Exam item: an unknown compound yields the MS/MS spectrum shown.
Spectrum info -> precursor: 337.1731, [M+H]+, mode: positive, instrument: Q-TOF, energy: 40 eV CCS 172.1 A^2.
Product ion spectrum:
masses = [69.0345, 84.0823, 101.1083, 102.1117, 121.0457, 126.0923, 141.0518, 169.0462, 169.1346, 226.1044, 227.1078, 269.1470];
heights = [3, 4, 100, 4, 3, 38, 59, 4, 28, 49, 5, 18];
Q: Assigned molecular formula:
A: C18H22F2N2O2
Q: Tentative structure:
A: O=C(CCc1cccc(F)c1F)N1CCCN(C(=O)C2CC2)CC1
Q: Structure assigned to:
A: 1-(4-cyclopropanecarbonyl-1,4-diazepan-1-yl)-3-(2,3-difluorophenyl)propan-1-one
